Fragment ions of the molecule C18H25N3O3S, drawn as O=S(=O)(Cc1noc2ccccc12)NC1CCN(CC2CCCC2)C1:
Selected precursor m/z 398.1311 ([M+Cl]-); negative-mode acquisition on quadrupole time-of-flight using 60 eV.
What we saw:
Large (> 30 %): 118.030 [C7H4NO-]
Medium (5–30 %): 106.042,134.062 [C8H8NO-]
